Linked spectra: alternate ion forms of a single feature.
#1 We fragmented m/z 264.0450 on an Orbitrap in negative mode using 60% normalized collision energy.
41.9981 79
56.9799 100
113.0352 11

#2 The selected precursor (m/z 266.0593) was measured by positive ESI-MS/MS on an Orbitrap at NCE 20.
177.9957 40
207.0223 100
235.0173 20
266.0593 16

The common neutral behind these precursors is 265.0523 from 264.0450 as [M-H]-, 265.0520 from 266.0593 as [M+H]+.
Formula	C11H11N3O3S
Fragments	from the [M+H]+ precursor, 235.0173 C10H7N2O3S+, 207.0223 C9H7N2O2S+, 177.9957 C8H4NO2S+
Smiles	CNC(=O)CNC(=O)c1cnc(-c2ccco2)s1
